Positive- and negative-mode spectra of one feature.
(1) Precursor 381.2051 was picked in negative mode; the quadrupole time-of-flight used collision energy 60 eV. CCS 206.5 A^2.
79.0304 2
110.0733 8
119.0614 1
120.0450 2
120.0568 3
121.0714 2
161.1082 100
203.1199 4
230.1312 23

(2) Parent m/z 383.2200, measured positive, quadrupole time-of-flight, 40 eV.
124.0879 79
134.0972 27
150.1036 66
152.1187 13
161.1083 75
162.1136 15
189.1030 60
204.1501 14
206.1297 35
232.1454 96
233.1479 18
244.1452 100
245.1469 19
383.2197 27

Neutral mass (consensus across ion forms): 382.2124 from 381.2051 as [M-H]-, 382.2127 from 383.2200 as [M+H]+
{"formula": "C20H26N6O2", "fragments": "from the [M-H]- precursor, 230.1312 C13H16N3O-, 203.1199 C12H15N2O-, 161.1082 C10H13N2-, 110.0733 C5H8N3-", "smiles": "Cc1cc(N2CCC(NC(=O)c3ccnc(N4CCC(C)C4)c3)C2=O)n(C)n1", "name": "N-[1-(1,3-dimethyl-1H-pyrazol-5-yl)-2-oxopyrrolidin-3-yl]-2-(3-methylpyrrolidin-1-yl)pyridine-4-carboxamide"}
